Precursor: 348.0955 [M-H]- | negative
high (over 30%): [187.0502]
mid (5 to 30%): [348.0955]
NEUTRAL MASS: 349.1038
CANDIDATE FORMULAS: C15H11N9O2 (-2.3 ppm), C17H14F3N3O2 (-3.0 ppm), C12H26ClFNO3PS (-4.5 ppm); 44 CHNOPSFCl formulas within 5 ppm
FORMULA: C17H14F3N3O2
GROUPS: amide; nitrile; benzene ring; pyridine; trifluoromethyl
SMILES: Cc1cc(C)n(CC(=O)Nc2ccccc2C(F)(F)F)c(=O)c1C#N
INSTRUMENT: Orbitrap ID-X
COLLISION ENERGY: NCE 15%
